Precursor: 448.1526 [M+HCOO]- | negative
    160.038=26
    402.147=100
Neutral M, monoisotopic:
403.1541
Which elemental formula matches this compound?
C18H24F3N3O2S
Characteristic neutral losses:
CH2O2 (formic acid from the adduct) to 402.147
Putative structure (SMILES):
O=C(NCC1(N2CCOCC2)CCSCC1)Nc1ccccc1C(F)(F)F
MS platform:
Orbitrap ID-X
Which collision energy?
15% (normalized)
